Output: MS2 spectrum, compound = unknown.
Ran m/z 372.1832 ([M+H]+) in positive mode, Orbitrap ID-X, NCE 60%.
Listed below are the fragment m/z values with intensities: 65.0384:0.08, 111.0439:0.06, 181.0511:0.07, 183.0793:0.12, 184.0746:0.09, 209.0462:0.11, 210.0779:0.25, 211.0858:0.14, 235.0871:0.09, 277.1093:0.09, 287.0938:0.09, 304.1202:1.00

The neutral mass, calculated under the [M+H]+ assumption, is 372.1832 - 1.0073 = 371.1759 Da.
Note: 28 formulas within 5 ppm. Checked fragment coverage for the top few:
C16H26ClF4N3 +2.1 ppm, 92%
C22H21N5O +3.5 ppm, 97%
C14H22F5N5O +4.0 ppm, 97%
C18H26FNO6 +4.1 ppm, 88%
Tie-break: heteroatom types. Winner C22H21N5O (+3.5 ppm, RDBE 15); runner-up C14H22F5N5O needs more element kinds.
Fragment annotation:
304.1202 C17H14N5O+, loss of C5H8
287.0938 C17H11N4O+, loss of C5H11N
277.1093 C16H13N4O+, loss of C6H9N
210.0779 C11H8N5+, loss of C11H14O
209.0462 C11H5N4O+, loss of C11H17N
65.0384 C5H5+, loss of C17H17N5O
Matched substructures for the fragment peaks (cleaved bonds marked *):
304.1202 *n1nc(-c2ccc(Oc3ccccc3)cc2)c2c(N)ncnc21
287.0938 *c1ncnc2c1c(-c1ccc(Oc3ccccc3)cc1)nn2*
277.1093 *Oc1ccc(-c2nn(C3CCCC3)c3ncnc(*)c23)cc1
210.0779 *c1ccc(-c2nn(*)c3ncnc(N)c23)cc1
In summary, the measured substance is n1cnc(N)c2c(-c3ccc(Oc4ccccc4)cc3)nn(C3CCCC3)c12, of composition C22H21N5O.
